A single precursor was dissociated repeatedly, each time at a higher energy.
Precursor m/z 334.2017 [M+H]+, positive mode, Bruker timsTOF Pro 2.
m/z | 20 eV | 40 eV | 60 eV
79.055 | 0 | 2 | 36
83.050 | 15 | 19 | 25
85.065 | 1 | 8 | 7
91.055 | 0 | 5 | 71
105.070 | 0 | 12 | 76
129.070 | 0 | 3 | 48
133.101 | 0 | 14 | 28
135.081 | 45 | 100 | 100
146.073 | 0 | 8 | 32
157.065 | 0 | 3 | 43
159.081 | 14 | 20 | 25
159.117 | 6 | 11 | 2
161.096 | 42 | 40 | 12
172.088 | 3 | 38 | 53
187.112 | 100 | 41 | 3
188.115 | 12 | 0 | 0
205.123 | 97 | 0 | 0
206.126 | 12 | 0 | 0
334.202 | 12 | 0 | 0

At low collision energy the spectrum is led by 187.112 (C13H15O+); at high energy, 135.081 (C9H11O+) takes over.
Q: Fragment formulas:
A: 205.123 C13H17O2+, 187.112 C13H15O+, 172.088 C12H12O+, 161.096 C11H13O+, 159.117 C12H15+, 159.081 C11H11O+, 157.065 C11H9O+, 146.073 C10H10O+
Q: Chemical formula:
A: C19H27NO4
Q: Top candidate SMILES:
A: Cc1ccc(CNC(=O)C2CCOCC2)c(OCC2CCOC2)c1
